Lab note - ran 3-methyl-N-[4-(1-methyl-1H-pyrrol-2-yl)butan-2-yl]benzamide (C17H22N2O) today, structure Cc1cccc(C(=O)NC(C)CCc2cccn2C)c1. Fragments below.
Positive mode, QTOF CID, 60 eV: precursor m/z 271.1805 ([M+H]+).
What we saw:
STRONG: 91.054; 94.066. MEDIUM: 65.039; 93.058; 119.050. WEAK: 77.039; 78.034.
Collision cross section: 165.9
